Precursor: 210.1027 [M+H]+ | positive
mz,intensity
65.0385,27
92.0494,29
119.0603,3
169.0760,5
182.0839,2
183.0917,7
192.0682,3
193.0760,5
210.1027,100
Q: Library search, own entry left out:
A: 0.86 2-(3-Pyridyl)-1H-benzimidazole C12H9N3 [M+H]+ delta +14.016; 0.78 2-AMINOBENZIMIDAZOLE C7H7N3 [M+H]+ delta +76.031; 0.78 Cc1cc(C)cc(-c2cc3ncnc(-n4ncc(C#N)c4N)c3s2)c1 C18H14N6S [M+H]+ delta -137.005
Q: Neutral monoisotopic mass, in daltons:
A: 209.0953
Q: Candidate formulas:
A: C13H11N3 (+0.6 ppm), C5H15N5O2S (+3.7 ppm), C10H12FN3O (-4.9 ppm)
Q: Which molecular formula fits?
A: C13H11N3
Q: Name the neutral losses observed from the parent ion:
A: H3N (ammonia) to 193.0760
Q: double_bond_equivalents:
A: 10
Q: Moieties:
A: aniline nitrogen; benzene ring; imidazole
Q: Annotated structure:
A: Nc1ccccc1-c1nc2ccccc2[nH]1
Q: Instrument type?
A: Orbitrap ID-X, MSn scans merged into one pseudo-MS2
Q: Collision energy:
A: stepped or merged NCE 20/30/40/60
